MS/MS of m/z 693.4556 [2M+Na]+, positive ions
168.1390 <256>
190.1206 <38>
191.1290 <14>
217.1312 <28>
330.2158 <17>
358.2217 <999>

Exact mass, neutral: 335.2321. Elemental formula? C17H29N5O2. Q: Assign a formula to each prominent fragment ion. 358.2217 C17H29N5NaO2+, 190.1206 C10H17NNaO+, 168.1390 C10H18NO+. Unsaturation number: 6. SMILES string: C1CCC2(CCCN(Cc3nnnn3CC3CCOCC3)C2)OC1. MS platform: Bruker timsTOF Pro 2. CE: 60 eV. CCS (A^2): 257.5.
